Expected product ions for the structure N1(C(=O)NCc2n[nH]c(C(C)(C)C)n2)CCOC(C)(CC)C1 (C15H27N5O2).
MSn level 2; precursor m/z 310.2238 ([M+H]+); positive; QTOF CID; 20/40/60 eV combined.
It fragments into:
[
pk 70.0294 0.04 "C3H4NO+"
pk 84.0813 0.04 "C5H10N+"
pk 87.0811 0.03 "C5H11O+"
pk 130.1230 0.38 "C7H16NO+"
pk 138.1030 0.42 "C7H12N3+"
pk 156.1023 0.04 "C8H14NO2+"
pk 181.1087 1.00 "C8H13N4O+"
pk 310.2241 0.32 "C15H28N5O2+"
]
